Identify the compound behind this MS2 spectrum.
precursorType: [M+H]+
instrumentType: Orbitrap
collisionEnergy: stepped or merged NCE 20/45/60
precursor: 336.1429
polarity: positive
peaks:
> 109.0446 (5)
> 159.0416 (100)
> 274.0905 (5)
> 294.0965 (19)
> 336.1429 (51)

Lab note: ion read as [M+H]+, so M = 336.1429 - 1.0073 = 335.1356 Da.
Candidates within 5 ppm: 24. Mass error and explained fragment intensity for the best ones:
C16H16F3N5 -0.5 ppm, 100%
C11H22N5O5P -0.7 ppm, 93%
C15H20F3NO4 +3.5 ppm, 96%
C16H16F3N5 accounts for m/z 274.0905 as C13H10F2N5+, something the runner-up C15H20F3NO4 cannot do.
Given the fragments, C16H16F3N5 is the most plausible formula (-0.5 ppm; RDBE 10).
Product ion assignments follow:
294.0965 C13H11F3N5+, loss of propene (C3H6)
274.0905 C13H10F2N5+, loss of C3H7F
159.0416 C8H6F3+, loss of C8H11N5
109.0446 C7H6F+, loss of C9H11F2N5
Identity: Longdaysin, C16H16F3N5, structure CC(C)n1cnc2c(NCc3cccc(C(F)(F)F)c3)ncnc21.
